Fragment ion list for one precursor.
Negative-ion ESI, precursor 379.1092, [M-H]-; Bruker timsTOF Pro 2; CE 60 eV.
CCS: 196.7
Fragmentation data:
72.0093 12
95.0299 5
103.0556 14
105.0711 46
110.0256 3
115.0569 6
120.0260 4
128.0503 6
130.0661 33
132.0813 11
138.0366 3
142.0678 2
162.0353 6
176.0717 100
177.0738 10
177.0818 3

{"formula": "C21H17FN2O4", "smiles": "O=C(O)C1Cc2ccccc2CN1C(=O)Cc1coc(-c2ccc(F)cc2)n1"}
